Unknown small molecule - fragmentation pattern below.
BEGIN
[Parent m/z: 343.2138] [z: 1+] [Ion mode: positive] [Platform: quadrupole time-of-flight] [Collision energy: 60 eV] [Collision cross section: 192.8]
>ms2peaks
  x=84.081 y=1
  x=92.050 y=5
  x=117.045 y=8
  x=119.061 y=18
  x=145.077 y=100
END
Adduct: [M+H]+
Formula: C19H26N4O2
Smiles: Cc1cccc2nc(CNC(=O)N3CCC(OCC4CC4)CC3)cn12
